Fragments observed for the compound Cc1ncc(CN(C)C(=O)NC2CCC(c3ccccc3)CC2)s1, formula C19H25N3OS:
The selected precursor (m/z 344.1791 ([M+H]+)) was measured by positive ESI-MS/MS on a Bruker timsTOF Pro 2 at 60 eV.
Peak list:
over 30%	100.022 [C4H6NS+]
5 to 30%	70.996 / 91.055 [C7H7+] / 102.038 / 112.022 [C5H6NS+]
up to 5%	68.050 [C4H6N+] / 75.027 / 117.070 [C9H9+]
CCS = 197.1
